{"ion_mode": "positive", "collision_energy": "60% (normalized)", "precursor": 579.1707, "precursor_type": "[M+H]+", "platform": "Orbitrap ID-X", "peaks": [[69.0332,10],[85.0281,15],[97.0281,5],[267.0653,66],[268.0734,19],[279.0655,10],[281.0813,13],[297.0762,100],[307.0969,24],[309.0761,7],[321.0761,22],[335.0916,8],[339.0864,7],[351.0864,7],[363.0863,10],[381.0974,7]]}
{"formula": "C27H30O14", "smiles": "O=c1c(-c2ccc(OC3OC(CO)C(O)C(O)C3O)cc2)coc2c(C3OC(CO)C(O)C(O)C3O)c(O)ccc12"}
